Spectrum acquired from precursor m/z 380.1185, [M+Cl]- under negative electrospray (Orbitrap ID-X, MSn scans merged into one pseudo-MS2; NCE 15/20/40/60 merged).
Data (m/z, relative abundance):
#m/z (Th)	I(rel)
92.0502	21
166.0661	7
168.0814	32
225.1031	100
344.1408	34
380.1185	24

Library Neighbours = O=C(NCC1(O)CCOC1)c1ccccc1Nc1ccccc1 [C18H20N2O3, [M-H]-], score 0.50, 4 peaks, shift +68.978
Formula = C21H19N3O2
Fragments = 344.1408 C21H18N3O2-; 225.1031 C14H13N2O-; 168.0814 C12H10N-; 166.0661 C12H8N-; 92.0502 C6H6N-
Groups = amide, urea, benzene ring
Smiles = CN(C(=O)c1cccc(NC(=O)Nc2ccccc2)c1)c1ccccc1
